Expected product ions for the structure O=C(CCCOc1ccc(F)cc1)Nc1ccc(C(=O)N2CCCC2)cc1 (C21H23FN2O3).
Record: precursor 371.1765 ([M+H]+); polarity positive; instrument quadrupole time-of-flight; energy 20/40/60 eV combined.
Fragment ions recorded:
92.050 12 C6H6N+
98.061 8 C5H8NO+
120.045 65 C7H6NO+
160.040 9 C9H6NO2+
161.108 10
190.109 4 C11H14N2O+
191.118 12 C11H15N2O+
217.098 5
231.113 13 C13H15N2O2+
259.144 13 C15H19N2O2+
300.104 7 C17H15FNO3+
371.178 100 C21H24FN2O3+
CCS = 188.3
